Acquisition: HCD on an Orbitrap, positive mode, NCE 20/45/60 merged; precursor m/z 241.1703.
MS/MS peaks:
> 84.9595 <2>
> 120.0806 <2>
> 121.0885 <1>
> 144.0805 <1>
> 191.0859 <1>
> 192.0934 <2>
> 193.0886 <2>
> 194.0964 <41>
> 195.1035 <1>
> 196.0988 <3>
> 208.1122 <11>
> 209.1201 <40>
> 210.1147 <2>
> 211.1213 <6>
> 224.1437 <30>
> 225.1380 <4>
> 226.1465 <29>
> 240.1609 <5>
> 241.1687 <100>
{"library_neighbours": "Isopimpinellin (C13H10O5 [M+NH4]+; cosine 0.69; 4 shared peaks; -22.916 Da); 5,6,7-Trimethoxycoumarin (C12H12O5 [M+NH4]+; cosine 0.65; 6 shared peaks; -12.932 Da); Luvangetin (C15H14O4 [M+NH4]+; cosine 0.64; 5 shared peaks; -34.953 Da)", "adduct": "[M+H]+", "formula": "C16H20N2", "fragments": "240.1609 C16H20N2+; 226.1465 C15H18N2+; 225.1380 C15H17N2+; 224.1437 C16H18N+; 209.1201 C15H15N+; 208.1122 C15H14N+; 194.0964 C14H12N+", "name": "3,3',5,5'-Tetramethylbenzidine", "smiles": "Cc1cc(-c2cc(C)c(N)c(C)c2)cc(C)c1N"}
